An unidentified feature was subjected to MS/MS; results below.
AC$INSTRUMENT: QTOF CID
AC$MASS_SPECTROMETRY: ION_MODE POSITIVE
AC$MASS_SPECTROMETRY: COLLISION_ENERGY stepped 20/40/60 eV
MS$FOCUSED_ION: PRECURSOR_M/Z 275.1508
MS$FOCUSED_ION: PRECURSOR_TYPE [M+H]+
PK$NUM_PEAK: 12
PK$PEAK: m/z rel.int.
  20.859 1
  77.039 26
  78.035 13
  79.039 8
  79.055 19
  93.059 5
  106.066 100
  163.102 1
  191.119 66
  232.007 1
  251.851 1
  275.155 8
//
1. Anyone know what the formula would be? C14H18N4O2
2. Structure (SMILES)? n1cccc(CN2CC(O)CC2c2nc(C)no2)c1C
3. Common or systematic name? (3R,5R)-5-(3-methyl-1,2,4-oxadiazol-5-yl)-1-[(2-methylpyridin-3-yl)methyl]pyrrolidin-3-ol
